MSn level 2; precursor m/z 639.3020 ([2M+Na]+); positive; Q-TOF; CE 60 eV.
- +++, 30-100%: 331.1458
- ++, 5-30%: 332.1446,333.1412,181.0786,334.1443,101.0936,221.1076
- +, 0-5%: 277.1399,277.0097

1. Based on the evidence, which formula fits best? C16H24N2O2S
2. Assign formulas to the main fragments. 181.0786 C9H13N2S+
3. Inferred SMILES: CCC(C)C(OC)C(=O)Nc1cc(C(C)(C)C)sc1C#N
